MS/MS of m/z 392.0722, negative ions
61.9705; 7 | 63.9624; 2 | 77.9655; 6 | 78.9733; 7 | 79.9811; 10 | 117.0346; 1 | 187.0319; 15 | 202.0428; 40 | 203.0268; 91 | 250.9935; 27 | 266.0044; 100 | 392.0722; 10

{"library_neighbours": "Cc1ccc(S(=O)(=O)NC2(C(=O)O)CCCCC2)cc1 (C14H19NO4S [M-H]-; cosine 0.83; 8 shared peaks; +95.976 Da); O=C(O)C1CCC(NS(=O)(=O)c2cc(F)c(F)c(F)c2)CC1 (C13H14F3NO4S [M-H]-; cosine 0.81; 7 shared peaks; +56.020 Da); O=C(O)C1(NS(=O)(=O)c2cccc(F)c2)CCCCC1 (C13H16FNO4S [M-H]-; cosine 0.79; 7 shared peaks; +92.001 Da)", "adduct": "[M-H]-", "candidate_formulas": "C19H20ClNO4S (-1.7 ppm), C20H15N3O4S (+2.9 ppm), C18H18ClFN3O2P (-3.7 ppm), C16H19F3NO3PS (+4.9 ppm); 91 CHNOPSFCl formulas within 5 ppm", "formula": "C19H20ClNO4S", "smiles": "O=C(O)C1(NS(=O)(=O)c2ccc(-c3ccc(Cl)cc3)cc2)CCCCC1", "instrument": "Orbitrap ID-X, MSn scans merged into one pseudo-MS2", "collision_energy": "merged NCE 20/30/40/60"}
